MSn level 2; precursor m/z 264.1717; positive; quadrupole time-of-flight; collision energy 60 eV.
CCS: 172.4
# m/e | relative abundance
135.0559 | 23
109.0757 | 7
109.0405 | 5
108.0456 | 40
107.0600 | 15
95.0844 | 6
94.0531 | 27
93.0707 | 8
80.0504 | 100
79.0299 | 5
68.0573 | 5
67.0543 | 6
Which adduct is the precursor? [M+H]+. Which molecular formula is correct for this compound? C14H21N3O2. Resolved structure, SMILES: CCc1ncncc1C(=O)NC1CCC(CO)CC1.
